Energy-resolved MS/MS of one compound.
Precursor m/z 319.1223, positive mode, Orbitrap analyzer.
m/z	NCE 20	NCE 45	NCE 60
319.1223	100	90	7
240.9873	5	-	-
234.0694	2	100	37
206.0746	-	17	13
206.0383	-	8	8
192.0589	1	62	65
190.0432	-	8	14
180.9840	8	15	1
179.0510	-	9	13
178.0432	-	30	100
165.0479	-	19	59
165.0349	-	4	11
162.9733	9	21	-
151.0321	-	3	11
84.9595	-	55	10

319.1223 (C15H19N4O2S+) dominates at low energy and 178.0432 (C8H8N3S+) at high energy.
adduct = [M+H]+
fragments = 234.0694 C11H12N3OS+, 206.0746 C10H12N3S+, 192.0589 C9H10N3S+, 190.0432 C9H8N3S+, 179.0510 C8H9N3S+, 178.0432 C8H8N3S+, 151.0321 C7H7N2S+
formula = C15H18N4O2S
smiles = Cc1csc2c(N3CCOC(C(=O)NC4CC4)C3)ncnc12
